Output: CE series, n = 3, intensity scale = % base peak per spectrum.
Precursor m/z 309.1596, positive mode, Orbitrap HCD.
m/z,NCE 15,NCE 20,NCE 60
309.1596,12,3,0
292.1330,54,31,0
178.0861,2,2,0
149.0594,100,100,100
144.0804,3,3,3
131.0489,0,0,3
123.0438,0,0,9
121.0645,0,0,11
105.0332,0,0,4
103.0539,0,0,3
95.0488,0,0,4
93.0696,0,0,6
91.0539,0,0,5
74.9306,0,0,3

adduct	[M+H]+
fragments	292.1330 C19H18NO2+, 149.0594 C9H9O2+, 121.0645 C8H9O+
formula	C19H20N2O2
smiles	c1ccc2c(CCNCc3ccc4c(c3)OCCO4)c[nH]c2c1
